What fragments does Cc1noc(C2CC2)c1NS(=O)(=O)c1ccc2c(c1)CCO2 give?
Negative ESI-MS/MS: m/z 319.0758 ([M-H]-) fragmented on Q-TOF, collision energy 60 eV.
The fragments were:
```
63.962 16
119.050 100
135.045 5
183.012 19
```
Ion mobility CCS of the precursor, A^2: 182.3
